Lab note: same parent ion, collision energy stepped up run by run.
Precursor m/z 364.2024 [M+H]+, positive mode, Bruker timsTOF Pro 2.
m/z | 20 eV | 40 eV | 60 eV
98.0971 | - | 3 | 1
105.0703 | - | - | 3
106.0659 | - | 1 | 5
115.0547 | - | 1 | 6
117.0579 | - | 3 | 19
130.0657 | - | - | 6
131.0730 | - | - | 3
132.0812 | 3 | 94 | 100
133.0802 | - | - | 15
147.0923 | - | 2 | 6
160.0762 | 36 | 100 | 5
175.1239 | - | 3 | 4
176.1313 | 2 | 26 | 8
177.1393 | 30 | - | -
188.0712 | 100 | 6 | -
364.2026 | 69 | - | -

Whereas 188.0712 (C11H10NO2+) is the most intense fragment under gentle conditions, 132.0812 (C9H10N+) prevails under harsh ones.
- Main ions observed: 188.0712 C11H10NO2+, 177.1393 C11H17N2+, 176.1313 C11H16N2+, 160.0762 C10H10NO+, 132.0812 C9H10N+, 117.0579 C8H7N+
- Provide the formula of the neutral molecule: C22H25N3O2
- What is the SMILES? c1cccc2c1CCC(=O)N2CC(=O)N1CCCCCC1c1ccncc1
